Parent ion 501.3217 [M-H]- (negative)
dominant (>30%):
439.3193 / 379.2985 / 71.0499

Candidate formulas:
C24H47FN6S2 (+0.4 ppm), C30H46O6 (-0.9 ppm), C22H49F2N4O2PS (+1.6 ppm), C23H44ClFN8O (-4.2 ppm); 52 CHNOPSFCl formulas within 5 ppm
What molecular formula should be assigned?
C30H46O6
Looking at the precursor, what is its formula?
C30H45O6-
Assign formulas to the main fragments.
71.0499 C4H7O-
Neutral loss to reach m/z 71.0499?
C26H38O5
Can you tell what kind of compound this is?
Triterpenoids
Natural-product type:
Terpenoids > Triterpenoids
Resolved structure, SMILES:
CC1CCC2(C(=O)O)CCC3(C)C(=CCC4C5(C)CCC(O)C(C)(C(=O)O)C5CCC43C)C2C1(C)O
Common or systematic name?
Ilexgenin A
Which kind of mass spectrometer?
Orbitrap ID-X
CE:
NCE 60
